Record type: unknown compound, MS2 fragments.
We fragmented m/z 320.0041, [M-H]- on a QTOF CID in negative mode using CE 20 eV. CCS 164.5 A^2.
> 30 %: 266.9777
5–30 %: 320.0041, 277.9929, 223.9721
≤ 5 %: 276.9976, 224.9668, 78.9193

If [M-H]- is correct, the neutral compound is 320.0041 + 1.0073 = 321.0114 Da.
The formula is C13H12BrN3O2 (+0.3 ppm, RDBE 9).
Product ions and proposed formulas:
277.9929 C11H9BrN3O-, loss of C2H2O
276.9976 C12H10BrN2O-, loss of isocyanic acid (CHNO)
266.9777 C10H8BrN2O2-, loss of C3H3N
223.9721 C9H7BrNO-, loss of C4H4N2O
Pretty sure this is 3-[(4R)-4-(3-bromophenyl)-2,6-dioxo-1,3-diazinan-1-yl]propanenitrile, C13H12BrN3O2, SMILES C(CC#N)N1C(=O)CC(c2cccc(Br)c2)NC1=O.
